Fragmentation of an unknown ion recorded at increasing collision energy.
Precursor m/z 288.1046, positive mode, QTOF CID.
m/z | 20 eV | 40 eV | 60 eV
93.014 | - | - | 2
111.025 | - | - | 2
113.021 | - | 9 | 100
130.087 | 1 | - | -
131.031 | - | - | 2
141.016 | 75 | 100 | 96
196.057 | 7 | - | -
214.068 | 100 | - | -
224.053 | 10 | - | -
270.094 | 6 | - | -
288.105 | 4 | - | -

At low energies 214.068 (C10H10F2NO2+) dominates the spectrum; 113.021 (C6H3F2+) does so at high energies.
{"adduct": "[M+H]+", "fragments": "224.053 C11H8F2NO2+; 214.068 C10H10F2NO2+; 141.016 C7H3F2O+; 113.021 C6H3F2+", "formula": "C13H15F2NO4", "smiles": "CCOC(=O)C(C)(O)CNC(=O)c1ccc(F)cc1F"}
